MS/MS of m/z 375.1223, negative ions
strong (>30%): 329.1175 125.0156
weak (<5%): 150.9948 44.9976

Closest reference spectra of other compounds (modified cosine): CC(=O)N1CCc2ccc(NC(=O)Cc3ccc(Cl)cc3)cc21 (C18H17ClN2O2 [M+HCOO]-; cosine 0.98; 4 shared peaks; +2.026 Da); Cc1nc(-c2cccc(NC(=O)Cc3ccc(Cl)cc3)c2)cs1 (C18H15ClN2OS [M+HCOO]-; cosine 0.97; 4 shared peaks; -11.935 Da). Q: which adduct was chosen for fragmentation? [M+HCOO]-. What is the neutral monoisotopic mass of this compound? 330.1247. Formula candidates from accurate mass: C17H18F4O2 (-0.6 ppm), C17H19ClN4O (-1.9 ppm), C14H25ClF2O2S (+2.8 ppm), C20H17F3O (+2.9 ppm); 33 CHNOPSFCl formulas within 5 ppm. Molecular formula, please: C17H19ClN4O. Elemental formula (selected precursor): C18H20ClN4O3-. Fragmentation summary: 329.1175 C17H18ClN4O-. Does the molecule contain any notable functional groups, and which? amide; benzene ring; piperidine; pyrimidine; aryl chloride. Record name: 2-(4-CHLOROPHENYL)-N-[2-(PIPERIDIN-1-YL)PYRIMIDIN-5-YL]ACETAMIDE. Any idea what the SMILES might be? O=C(Cc1ccc(Cl)cc1)Nc1cnc(N2CCCCC2)nc1. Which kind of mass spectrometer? Orbitrap ID-X. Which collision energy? NCE 15/20/60 merged.
